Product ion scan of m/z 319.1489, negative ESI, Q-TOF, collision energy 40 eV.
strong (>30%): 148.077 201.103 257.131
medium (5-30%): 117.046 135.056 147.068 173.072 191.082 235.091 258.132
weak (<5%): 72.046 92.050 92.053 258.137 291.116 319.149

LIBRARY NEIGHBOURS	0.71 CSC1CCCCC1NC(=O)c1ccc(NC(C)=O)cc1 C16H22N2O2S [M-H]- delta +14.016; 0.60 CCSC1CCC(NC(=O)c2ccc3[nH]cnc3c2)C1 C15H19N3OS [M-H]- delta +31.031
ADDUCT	[M-H]-
FORMULA	C17H24N2O2S
RDBE	7
NAME	N-[2-(ethylsulfanyl)cyclopentyl]-3-propanamidobenzamide
SMILES	CCSC1CCCC1NC(=O)c1cccc(NC(=O)CC)c1
